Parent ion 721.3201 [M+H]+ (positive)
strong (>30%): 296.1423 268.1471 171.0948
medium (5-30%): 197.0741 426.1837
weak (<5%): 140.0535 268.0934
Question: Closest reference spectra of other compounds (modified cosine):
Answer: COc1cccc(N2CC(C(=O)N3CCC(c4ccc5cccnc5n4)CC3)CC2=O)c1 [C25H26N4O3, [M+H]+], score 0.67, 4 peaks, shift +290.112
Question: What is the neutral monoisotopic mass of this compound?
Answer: 720.3128
Question: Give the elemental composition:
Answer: C37H48N6O5S2
Question: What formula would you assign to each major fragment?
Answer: 296.1423 C14H22N3O2S+, 268.1471 C13H22N3OS+, 171.0948 C8H15N2S+
Question: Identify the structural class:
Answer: Carboxylic acids and derivatives / Amino acids, peptides, and analogues
Question: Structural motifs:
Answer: amide, alcohol, urea, carbamate, benzene ring, thiazole
Question: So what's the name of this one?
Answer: ritonavir
Question: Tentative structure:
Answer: CC(C)c1nc(CN(C)C(=O)NC(C(=O)NC(Cc2ccccc2)CC(O)C(Cc2ccccc2)NC(=O)OCc2cncs2)C(C)C)cs1
Question: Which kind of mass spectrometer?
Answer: Orbitrap ID-X
Question: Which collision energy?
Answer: 20% (normalized)
